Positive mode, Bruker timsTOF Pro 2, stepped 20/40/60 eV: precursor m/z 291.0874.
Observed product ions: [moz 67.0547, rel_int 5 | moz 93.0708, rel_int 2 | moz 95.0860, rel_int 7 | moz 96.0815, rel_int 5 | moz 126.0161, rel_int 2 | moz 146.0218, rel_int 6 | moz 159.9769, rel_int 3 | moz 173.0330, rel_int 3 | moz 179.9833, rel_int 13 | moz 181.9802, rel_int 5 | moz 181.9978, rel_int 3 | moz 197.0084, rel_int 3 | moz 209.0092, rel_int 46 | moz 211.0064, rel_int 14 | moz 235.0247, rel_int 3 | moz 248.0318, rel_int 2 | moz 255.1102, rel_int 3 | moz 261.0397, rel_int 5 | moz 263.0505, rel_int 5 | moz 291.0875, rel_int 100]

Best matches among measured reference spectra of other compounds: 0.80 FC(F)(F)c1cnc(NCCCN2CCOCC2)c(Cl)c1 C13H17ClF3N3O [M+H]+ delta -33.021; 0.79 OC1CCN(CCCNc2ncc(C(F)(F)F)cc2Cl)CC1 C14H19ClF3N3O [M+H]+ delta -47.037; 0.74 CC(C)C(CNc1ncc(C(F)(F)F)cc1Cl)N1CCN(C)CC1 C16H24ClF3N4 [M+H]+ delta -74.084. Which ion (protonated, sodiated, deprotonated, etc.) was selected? [M+H-H2O]+. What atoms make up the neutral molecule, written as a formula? C13H16ClF3N2O. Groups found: alcohol, pyridine, pyrrolidine, trifluoromethyl, aryl chloride. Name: 2-{1-[3-chloro-5-(trifluoromethyl)pyridin-2-yl]pyrrolidin-2-yl}propan-2-ol. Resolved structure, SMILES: CC(C)(O)C1CCCN1c1ncc(C(F)(F)F)cc1Cl.
